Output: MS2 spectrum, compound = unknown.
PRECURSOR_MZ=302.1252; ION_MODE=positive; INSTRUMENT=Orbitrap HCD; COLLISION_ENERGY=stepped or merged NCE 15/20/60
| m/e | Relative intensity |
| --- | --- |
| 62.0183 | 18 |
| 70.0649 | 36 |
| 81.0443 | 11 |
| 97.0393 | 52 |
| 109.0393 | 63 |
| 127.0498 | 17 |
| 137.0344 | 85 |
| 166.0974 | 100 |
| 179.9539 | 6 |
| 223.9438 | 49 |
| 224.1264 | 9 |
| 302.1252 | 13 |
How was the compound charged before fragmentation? [M+H]+
What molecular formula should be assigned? C14H15N5O3
SMILES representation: O=C(Cn1ncccc1=O)N1CCC(Oc2cnccn2)C1
